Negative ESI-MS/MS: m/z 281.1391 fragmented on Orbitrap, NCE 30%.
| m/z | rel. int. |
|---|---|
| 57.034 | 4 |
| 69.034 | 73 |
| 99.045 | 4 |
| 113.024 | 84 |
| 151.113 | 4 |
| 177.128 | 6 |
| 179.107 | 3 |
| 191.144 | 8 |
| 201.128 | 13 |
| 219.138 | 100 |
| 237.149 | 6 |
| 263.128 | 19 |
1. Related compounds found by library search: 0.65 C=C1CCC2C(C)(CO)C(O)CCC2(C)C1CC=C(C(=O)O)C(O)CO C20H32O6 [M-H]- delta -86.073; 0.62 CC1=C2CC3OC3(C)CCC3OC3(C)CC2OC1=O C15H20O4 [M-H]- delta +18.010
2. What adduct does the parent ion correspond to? [M-H]-
3. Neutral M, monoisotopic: 282.1467
4. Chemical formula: C15H22O5
5. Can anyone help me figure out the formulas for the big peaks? 263.128 C15H19O4-, 237.149 C14H21O3-, 219.138 C14H19O2-, 201.128 C14H17O-, 191.144 C13H19O-, 177.128 C12H17O-, 113.024 C5H5O3-, 69.034 C4H5O-
6. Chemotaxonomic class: Terpene lactones
7. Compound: Lactarolide a
8. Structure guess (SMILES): C1(=O)OC(O)C2=C1CC(C)(O)C1CC(C)(C)CC1C2O
9. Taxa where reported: Lactarius scrobiculatus, Lactarius pallidus and 1 more
